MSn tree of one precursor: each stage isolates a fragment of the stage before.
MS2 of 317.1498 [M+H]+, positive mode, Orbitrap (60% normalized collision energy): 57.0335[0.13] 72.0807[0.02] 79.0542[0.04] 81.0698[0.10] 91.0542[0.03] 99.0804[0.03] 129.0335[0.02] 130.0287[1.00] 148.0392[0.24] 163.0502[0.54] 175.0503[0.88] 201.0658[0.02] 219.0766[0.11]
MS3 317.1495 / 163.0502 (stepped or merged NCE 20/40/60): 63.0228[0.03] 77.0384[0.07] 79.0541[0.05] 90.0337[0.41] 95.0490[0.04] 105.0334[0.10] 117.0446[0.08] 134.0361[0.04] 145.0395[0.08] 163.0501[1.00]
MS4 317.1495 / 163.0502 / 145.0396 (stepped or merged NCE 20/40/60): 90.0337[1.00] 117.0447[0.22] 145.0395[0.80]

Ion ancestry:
C17H21N2O4+, minus C9H14O2 gives C8H7N2O2+, minus H2O gives C8H5N2O+
{"formula": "C17H20N2O4", "smiles": "O=c1[nH]n(CC2COC3(CCCCC3)O2)c(=O)c2ccccc12"}
